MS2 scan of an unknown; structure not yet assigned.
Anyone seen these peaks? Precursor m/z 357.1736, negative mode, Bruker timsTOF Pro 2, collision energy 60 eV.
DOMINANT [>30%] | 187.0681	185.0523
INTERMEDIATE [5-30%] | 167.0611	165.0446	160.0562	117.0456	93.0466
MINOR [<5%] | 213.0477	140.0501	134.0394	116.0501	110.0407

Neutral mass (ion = [M-H]-): 357.1736 + 1.0073 = 358.1809 Da.
10 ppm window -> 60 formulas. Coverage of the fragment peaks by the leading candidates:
C19H23FN4O2 +1.0 ppm, 99%
C9H21F3N10O2 +2.2 ppm, 95%
C19H26N4OS -5.2 ppm, 99%
C14H26N6O3S +6.0 ppm, 99%
The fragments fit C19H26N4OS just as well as C19H23FN4O2, but the true formula is C19H23FN4O2 (+1.0 ppm, RDBE 10).
Annotated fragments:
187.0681 C11H8FN2-, loss of C8H14N2O2
185.0523 C11H6FN2-, loss of C8H16N2O2
167.0611 C11H7N2-, loss of C8H15FN2O2
165.0446 C11H5N2-, loss of C8H17FN2O2
117.0456 C7H5N2-, loss of C12H17FN2O2
The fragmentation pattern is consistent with O=C(NCCCN1CCOCC1)c1cccnc1Nc1cccc(F)c1, formula C19H23FN4O2.
